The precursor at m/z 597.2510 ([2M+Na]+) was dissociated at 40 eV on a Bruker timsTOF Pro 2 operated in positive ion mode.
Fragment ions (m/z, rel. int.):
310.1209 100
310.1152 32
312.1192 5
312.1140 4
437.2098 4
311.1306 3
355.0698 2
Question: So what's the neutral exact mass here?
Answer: 287.1304
Question: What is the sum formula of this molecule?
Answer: C12H21N3O3S
